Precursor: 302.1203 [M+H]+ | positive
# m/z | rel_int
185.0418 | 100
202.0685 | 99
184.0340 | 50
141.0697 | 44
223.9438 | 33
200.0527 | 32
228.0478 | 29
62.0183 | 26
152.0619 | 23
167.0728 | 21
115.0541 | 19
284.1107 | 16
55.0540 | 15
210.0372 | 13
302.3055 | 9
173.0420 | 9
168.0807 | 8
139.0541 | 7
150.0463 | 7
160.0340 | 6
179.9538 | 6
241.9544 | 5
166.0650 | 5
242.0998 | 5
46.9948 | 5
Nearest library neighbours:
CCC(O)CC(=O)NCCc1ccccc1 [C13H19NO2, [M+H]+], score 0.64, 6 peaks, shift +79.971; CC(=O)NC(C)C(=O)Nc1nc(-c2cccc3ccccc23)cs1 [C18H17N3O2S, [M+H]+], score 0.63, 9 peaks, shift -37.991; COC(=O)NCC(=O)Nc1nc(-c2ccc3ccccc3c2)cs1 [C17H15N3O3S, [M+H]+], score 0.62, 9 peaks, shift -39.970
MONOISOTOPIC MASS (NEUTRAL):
301.1136
Predicted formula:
C17H19NO2S
Assign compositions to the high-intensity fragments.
202.0685 C12H12NS+, 185.0418 C12H9S+, 184.0340 C12H8S+
Compound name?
2-cyclopropyl-N-{2-hydroxy-2-[4-(thiophen-2-yl)phenyl]ethyl}acetamide
Inferred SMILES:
O=C(CC1CC1)NCC(O)c1ccc(-c2cccs2)cc1
Which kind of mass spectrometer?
Orbitrap ID-X, MSn scans merged into one pseudo-MS2
Which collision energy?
merged NCE 20/30/40/60
